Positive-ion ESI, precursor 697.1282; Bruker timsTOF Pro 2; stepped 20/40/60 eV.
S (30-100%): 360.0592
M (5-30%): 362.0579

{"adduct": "[2M+Na]+", "formula": "C14H15ClF3NO3", "precursor_ion": "C28H30Cl2F6N2NaO6+"}
